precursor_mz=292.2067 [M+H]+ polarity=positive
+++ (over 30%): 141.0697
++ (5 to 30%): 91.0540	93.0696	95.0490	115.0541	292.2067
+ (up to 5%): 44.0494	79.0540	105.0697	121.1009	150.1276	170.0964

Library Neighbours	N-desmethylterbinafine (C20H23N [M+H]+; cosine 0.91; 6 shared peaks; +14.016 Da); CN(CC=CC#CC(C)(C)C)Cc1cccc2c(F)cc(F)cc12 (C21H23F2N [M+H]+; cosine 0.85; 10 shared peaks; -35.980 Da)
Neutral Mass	291.1987
Candidate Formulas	C18H26FNO (-1.4 ppm), C21H25N (+2.5 ppm), C11H23F2N7 (+3.9 ppm), C13H29N3O2S (+4.7 ppm)
Formula	C21H25N
Diagnostic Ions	91.0540 = benzyl/tropylium
Smiles	c1ccc(CN(C)CC=CC#CC(C)(C)C)c2ccccc12
Name	terbinafine
Instrument	Orbitrap ID-X
Collision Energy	merged NCE 20/30/60
